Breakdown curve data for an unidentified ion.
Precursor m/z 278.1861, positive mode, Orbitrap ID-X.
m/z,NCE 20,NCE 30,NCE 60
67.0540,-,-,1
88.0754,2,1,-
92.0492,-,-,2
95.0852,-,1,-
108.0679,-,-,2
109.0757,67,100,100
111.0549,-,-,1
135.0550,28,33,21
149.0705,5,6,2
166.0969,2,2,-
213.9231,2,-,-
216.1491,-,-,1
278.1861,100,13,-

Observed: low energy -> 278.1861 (C15H24N3O2+) base peak; high energy -> 109.0757 (C6H9N2+) base peak.
1. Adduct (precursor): [M+H]+
2. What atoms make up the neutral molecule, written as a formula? C15H23N3O2
3. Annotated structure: Cc1cc(NC(=O)NC2CC(C)(C)OC2(C)C)ccn1
4. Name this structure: 1-(2-methylpyridin-4-yl)-3-(2,2,5,5-tetramethyloxolan-3-yl)urea
